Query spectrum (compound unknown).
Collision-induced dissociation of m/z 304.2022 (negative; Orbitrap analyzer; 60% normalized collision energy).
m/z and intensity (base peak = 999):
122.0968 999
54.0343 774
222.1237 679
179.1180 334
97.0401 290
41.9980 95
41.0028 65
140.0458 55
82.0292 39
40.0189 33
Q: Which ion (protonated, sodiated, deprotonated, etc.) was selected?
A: [M-H]-
Q: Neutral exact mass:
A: 305.2103
Q: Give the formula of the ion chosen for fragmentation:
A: C17H26N3O2-
Q: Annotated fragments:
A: 222.1237 C11H16N3O2-, 179.1180 C10H15N2O-, 140.0458 C5H6N3O2-, 41.9980 CNO-
Q: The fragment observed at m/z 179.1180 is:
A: C10H15N2O-
Q: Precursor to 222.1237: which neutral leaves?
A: C6H10
Q: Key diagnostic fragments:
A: 41.9980 = cyanate
Q: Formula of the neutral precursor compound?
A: C17H27N3O2
Q: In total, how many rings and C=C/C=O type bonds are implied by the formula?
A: 6
Q: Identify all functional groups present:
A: aniline nitrogen; pyrimidine
Q: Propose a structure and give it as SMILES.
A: CNc1cc(=O)n(C2CCCCC2)c(=O)n1C1CCCCC1
Q: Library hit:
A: 1,3-dicyclohexyl-6-(methylamino)-2,4(1H,3H)-pyrimidinedione
